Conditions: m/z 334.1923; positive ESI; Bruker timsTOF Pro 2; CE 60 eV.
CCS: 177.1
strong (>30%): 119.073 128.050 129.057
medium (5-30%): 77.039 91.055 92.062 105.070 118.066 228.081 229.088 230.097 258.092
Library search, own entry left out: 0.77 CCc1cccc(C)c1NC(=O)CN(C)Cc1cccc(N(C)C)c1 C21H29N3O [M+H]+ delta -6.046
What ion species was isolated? [M+H]+
Candidate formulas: C21H23N3O (+2.7 ppm), C11H24FN9S (-2.8 ppm), C15H25F2N3O3 (-4.1 ppm), C16H23F4N3 (+6.6 ppm), C18H27N3OS (-7.4 ppm); 26 CHNOPSFCl formulas within 10 ppm
Anyone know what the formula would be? C21H23N3O
Give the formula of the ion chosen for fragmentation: C21H24N3O+
Product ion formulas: 129.057 C9H7N+; 128.050 C9H6N+; 119.073 C8H9N+; 118.066 C8H8N+; 105.070 C8H9+; 92.062 C7H8+; 91.055 C7H7+; 77.039 C6H5+
Canonical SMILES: CCN(C)Cc1cccc(CNC(=O)c2nccc3ccccc23)c1
Can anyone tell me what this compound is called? N-[(3-{[ethyl(methyl)amino]methyl}phenyl)methyl]isoquinoline-1-carboxamide
